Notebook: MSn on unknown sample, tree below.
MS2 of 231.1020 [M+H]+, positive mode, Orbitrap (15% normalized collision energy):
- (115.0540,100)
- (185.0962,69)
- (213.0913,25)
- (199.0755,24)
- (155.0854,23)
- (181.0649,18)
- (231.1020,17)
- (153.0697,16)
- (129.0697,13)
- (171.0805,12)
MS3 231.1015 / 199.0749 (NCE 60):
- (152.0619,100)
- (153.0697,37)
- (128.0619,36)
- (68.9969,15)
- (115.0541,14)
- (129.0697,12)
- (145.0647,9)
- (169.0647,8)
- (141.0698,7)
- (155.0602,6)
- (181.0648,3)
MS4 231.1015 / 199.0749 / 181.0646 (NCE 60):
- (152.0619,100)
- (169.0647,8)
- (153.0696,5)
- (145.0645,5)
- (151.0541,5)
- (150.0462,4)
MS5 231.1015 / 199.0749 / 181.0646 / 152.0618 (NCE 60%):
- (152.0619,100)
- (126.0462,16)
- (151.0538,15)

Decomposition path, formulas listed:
C14H15O3+, minus CH4O gives C13H11O2+, minus H2O gives C13H9O+, minus CHO gives C12H8+
Formula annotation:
C14H14O3
Structural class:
Phenylpropanoids and polyketides / Kavalactones
Natural-product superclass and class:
Shikimates and Phenylpropanoids > Styrylpyrones > Kavalactones and derivatives
Propose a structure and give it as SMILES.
COC1=CC(=O)OC(C=Cc2ccccc2)C1
Putative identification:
Kawain
